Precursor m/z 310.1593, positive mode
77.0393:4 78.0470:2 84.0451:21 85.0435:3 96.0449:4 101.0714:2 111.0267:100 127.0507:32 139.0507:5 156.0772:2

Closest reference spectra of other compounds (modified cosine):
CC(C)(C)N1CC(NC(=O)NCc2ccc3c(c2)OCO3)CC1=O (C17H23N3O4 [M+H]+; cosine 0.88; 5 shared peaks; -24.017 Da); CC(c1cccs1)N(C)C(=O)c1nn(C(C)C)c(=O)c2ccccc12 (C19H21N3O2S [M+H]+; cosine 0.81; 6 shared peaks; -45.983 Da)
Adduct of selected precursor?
[M+H]+
State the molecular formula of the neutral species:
C15H23N3O2S
Assigned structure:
Cc1ccc(CNC(=O)NC2CC(=O)N(C(C)(C)C)C2)s1
Instrument:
Bruker timsTOF Pro 2
Collision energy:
40 eV
Collision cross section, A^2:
175.8
